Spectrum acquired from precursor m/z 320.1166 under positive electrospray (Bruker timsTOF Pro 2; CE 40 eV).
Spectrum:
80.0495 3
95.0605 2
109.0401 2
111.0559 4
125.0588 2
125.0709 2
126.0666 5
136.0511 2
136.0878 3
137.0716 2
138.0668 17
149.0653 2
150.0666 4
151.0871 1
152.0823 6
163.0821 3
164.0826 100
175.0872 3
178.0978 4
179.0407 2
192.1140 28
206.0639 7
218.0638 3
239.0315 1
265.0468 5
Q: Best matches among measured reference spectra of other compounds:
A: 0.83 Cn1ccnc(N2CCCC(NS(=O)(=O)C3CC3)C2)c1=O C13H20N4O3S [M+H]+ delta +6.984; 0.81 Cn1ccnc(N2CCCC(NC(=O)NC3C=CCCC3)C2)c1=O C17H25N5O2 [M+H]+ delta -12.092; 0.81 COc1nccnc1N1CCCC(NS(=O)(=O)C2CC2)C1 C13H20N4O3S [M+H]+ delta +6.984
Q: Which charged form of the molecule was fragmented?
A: [M+H]+
Q: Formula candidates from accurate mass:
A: C16H18ClN3O2 (+1.8 ppm), C8H22ClN5O4S (+3.8 ppm), C11H15F6N3O (-8.2 ppm), C12H22N3O3PS (-8.2 ppm); 54 CHNOPSFCl formulas within 10 ppm
Q: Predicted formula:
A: C16H18ClN3O2
Q: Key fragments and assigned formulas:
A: 192.1140 C10H14N3O+; 178.0978 C9H12N3O+; 164.0826 C8H10N3O+; 152.0823 C7H10N3O+; 150.0666 C7H8N3O+; 138.0668 C6H8N3O+; 126.0666 C5H8N3O+; 111.0559 C5H7N2O+
Q: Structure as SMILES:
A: c1cn(C)c(=O)c(N2CCCC(Oc3ccccc3Cl)C2)n1
Q: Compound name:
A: 3-[3-(2-chlorophenoxy)piperidin-1-yl]-1-methyl-1,2-dihydropyrazin-2-one
